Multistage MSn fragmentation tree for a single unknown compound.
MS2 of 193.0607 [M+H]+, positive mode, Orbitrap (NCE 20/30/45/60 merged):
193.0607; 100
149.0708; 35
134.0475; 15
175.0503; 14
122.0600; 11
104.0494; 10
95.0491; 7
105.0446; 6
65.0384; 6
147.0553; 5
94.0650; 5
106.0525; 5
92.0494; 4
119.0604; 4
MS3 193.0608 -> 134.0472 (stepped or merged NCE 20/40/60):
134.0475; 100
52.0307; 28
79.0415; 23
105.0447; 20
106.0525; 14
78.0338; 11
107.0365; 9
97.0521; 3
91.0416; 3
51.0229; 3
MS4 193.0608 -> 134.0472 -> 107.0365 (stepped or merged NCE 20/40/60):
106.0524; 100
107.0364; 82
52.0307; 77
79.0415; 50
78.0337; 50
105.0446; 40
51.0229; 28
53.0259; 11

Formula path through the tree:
C9H9N2O3+ -(C2H3O2)-> C7H6N2O+ -(CHN)-> C6H5NO+
Identify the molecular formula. C9H8N2O3. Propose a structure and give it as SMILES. Cn1ncc2cc(C(=O)O)cc(O)c21. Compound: 7-hydroxy-1-methyl-1H-indazole-5-carboxylic acid.
